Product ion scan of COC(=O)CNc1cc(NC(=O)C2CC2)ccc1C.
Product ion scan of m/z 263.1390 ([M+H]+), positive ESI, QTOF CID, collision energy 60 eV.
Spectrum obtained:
Dominant, >30%: 106.0660 [C7H8N+]	121.0770 [C7H9N2+]	135.0926 [C8H11N2+]	107.0734 [C7H9N+]	77.0389 [C6H5+]
Intermediate, 5-30%: 79.0546	93.0580	105.0581 [C7H7N+]
Collision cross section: 163.4
